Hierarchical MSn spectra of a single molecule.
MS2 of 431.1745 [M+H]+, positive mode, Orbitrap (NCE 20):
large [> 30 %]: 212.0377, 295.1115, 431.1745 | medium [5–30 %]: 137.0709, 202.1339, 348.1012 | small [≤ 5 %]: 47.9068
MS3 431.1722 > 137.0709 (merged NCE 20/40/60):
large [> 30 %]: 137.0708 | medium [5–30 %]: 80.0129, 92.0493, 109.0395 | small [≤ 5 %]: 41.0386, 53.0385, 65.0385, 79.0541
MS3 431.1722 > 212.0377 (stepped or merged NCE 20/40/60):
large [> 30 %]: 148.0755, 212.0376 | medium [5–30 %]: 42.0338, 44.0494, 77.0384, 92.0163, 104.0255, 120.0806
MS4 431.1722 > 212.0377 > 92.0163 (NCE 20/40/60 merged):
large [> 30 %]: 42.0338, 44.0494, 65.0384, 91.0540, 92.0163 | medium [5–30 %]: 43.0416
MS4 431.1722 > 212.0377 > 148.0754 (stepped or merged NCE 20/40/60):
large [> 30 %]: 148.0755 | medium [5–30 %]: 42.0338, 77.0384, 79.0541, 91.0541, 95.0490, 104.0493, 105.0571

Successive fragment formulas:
C21H27N4O4S+ -(C14H18N2O3S)-> C7H9N2O+
C21H27N4O4S+ -(C12H17N3O)-> C9H10NO3S+ -(C7H4O2)-> C2H6NOS+
C21H27N4O4S+ -(C12H17N3O)-> C9H10NO3S+ -(O2S)-> C9H10NO+
1. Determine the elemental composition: C21H26N4O4S
2. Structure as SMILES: CN(C)S(=O)(=O)c1ccc(C(=O)N2CCC(n3nc(C4CC4)ccc3=O)CC2)cc1
